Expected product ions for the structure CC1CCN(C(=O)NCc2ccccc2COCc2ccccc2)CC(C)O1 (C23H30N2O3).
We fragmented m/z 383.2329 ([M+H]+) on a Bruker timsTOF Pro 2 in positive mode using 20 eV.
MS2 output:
91.055 2 C7H7+
114.055 12 C5H8NO2+
130.123 12 C7H16NO+
156.102 17 C8H14NO2+
275.176 100 C16H23N2O2+
383.234 8 C23H31N2O3+
Ion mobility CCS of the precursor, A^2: 191.8
